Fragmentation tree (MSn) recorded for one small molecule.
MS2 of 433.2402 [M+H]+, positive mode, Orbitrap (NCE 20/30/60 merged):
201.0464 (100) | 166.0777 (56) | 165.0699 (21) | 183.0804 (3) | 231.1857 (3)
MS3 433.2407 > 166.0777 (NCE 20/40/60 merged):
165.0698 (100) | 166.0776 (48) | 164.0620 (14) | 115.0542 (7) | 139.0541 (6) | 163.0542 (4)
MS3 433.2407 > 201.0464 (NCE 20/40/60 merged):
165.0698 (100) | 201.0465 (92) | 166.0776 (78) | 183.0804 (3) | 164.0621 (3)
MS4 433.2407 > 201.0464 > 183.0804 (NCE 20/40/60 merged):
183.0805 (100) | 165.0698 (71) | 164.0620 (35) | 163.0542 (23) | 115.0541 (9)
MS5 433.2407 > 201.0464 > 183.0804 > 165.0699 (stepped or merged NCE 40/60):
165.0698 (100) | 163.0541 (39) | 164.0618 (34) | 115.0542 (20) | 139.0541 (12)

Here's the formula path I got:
C28H34ClN2+ -(C15H24ClN2)-> C13H10+
C28H34ClN2+ -(C15H24N2)-> C13H10Cl+
What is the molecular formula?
C28H33ClN2
Is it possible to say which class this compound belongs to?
Diphenylmethanes
Structure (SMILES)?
CC(C)(C)c1ccc(CN2CCN(C(c3ccccc3)c3ccc(Cl)cc3)CC2)cc1
Name:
Buclizine
